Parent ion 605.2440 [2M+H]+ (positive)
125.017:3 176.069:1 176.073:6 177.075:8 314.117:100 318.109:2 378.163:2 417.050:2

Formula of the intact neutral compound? C15H15FN4O2. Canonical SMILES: COc1cc(NC(=O)NC2(c3ccccc3F)CC2)ncn1. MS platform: Bruker timsTOF Pro 2. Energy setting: 60 eV. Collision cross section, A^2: 232.6.
